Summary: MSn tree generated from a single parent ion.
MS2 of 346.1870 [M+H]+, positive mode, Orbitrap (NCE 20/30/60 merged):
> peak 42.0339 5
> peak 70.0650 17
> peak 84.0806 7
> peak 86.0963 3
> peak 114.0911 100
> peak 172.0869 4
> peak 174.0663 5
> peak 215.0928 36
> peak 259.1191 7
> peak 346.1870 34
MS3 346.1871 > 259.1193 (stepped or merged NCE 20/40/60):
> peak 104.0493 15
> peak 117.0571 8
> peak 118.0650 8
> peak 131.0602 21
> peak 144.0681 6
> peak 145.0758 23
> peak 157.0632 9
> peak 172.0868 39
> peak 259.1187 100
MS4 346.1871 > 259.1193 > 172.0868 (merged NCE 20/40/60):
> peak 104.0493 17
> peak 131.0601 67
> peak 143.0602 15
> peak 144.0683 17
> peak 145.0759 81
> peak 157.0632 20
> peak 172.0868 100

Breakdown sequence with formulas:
C17H24N5O3+ -(C4H9NO)-> C13H15N4O2+ -(C3H5NO2)-> C10H10N3+
- Best-fit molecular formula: C17H23N5O3
- Which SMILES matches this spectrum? Cn1cc(-c2cc(CNC(=O)OCCN3CCOCC3)ccn2)cn1
- Best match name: 2-(morpholin-4-yl)ethyl N-{[2-(1-methyl-1H-pyrazol-4-yl)pyridin-4-yl]methyl}carbamate
